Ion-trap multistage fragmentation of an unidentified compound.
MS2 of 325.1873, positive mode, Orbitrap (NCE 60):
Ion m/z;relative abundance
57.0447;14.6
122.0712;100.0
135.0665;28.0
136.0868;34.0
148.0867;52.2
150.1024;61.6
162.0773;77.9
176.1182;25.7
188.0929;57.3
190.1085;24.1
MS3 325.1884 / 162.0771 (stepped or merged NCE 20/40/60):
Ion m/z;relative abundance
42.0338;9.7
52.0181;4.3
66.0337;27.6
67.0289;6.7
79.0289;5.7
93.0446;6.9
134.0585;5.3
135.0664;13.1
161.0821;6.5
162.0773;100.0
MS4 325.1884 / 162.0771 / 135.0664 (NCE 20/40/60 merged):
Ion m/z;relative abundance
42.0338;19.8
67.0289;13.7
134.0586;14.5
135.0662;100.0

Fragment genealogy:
C16H21N8+, minus C9H13N3 gives C7H8N5+, minus CHN gives C6H7N4+
Question: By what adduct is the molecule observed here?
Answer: [M+H]+
Question: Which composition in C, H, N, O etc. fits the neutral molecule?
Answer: C16H20N8
Question: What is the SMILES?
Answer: Cc1ccnc(N2CCCN(c3ccc4nnc(C)n4n3)CC2)n1
